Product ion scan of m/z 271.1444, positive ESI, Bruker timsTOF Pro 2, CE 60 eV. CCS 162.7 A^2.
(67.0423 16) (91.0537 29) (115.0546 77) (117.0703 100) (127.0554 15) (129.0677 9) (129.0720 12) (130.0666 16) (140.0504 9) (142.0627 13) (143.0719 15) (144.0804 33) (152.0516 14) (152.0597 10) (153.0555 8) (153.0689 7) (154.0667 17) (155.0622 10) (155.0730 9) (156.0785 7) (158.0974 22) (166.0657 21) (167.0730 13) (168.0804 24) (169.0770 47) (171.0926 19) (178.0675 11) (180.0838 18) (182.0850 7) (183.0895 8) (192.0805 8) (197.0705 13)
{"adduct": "[M+H]+", "formula": "C16H18N2O2", "fragments": "171.0926 C11H11N2+, 169.0770 C11H9N2+, 154.0667 C11H8N+, 144.0804 C10H10N+, 130.0666 C9H8N+, 115.0546 C9H7+, 91.0537 C7H7+, 67.0423 C4H5N+", "groups": "amide, benzene ring, indole", "name": "rac-4-ethyl-N-[(1R,5R)-3-oxabicyclo[3.1.0]hexan-1-yl]-1H-indole-2-carboxamide", "smiles": "CCc1cccc2[nH]c(C(=O)NC34COCC3C4)cc12"}
